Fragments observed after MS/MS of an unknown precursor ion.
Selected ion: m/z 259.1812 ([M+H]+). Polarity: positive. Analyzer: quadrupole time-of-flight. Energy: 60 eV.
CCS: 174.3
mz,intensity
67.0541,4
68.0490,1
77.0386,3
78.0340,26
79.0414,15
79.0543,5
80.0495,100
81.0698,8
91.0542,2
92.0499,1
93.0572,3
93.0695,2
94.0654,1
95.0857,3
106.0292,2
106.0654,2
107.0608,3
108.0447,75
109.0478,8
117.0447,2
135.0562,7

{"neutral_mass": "258.1732", "precursor_ion": "C16H23N2O+", "fragments": "135.0562 C7H7N2O+; 108.0447 C6H6NO+; 81.0698 C6H9+; 80.0495 C5H6N+; 79.0543 C6H7+; 79.0414 C5H5N+; 78.0340 C5H4N+; 67.0541 C5H7+", "formula": "C16H22N2O", "groups": "amide, pyridine, pyrrolidine", "smiles": "O=C(c1cccnc1)N1CCC(CC2CCCC2)C1", "name": "3-[3-(cyclopentylmethyl)pyrrolidine-1-carbonyl]pyridine"}
